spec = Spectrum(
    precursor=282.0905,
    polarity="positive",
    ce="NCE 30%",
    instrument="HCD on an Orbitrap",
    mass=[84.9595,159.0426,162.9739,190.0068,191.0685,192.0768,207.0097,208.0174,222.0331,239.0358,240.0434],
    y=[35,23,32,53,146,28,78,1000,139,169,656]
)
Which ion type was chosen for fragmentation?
[M+H]+
What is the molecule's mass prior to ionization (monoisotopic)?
281.0834
From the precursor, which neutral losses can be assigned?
C3H6 (propene) to 240.0434
Q: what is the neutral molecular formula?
C12H15N3O3S
rdbe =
7
Q: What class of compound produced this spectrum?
Organoheterocyclic compounds / Benzimidazoles
Functional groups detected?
methoxy, carbamate, benzene ring, imidazole
Deduced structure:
CCC[S+]([O-])c1ccc2nc(NC(=O)OC)[nH]c2c1
What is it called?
Ricobendazole
What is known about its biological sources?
Penicillium solitum
